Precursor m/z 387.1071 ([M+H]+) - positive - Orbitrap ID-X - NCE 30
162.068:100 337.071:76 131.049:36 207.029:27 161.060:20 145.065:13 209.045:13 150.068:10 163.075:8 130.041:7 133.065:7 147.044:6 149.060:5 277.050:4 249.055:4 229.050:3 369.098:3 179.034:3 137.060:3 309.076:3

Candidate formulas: C10H16F2N6O8 (+0.1 ppm), C20H18O8 (-0.9 ppm), C16H23ClN4OS2 (-0.9 ppm), C10H22ClF3N4O4S (-1.1 ppm); 88 CHNOPSFCl formulas within 5 ppm
MolecularFormula: C20H18O8
For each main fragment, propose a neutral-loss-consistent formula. 337.071 C19H13O6+, 162.068 C10H10O2+, 131.049 C9H7O+
In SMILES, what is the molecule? COc1cc(C2Oc3c(OC)cc4ccc(=O)oc4c3OC2CO)ccc1O
Known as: Cleomiscosin A
Occurs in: Hibiscus taiwanensis, Brucea javanica, Jatropha multifida, Hibiscus syriacus and others
